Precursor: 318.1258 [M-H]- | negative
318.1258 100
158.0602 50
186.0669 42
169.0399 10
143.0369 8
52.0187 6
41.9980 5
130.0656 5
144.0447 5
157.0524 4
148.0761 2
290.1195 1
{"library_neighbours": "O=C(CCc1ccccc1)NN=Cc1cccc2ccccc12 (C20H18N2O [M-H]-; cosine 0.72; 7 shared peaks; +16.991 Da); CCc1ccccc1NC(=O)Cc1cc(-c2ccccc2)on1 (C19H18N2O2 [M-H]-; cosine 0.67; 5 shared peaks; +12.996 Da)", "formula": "C19H17N3O2", "fragments": "186.0669 C10H8N3O-; 169.0399 C10H5N2O-; 158.0602 C10H8NO-; 144.0447 C9H6NO-; 143.0369 C9H5NO-; 130.0656 C9H8N-; 52.0187 C3H2N-; 41.9980 CNO-", "smiles": "O=C(CCc1ccccc1)NN=Cc1ccc2cccc(O)c2n1", "instrument": "Orbitrap ID-X", "collision_energy": "NCE 20/45/60 merged"}
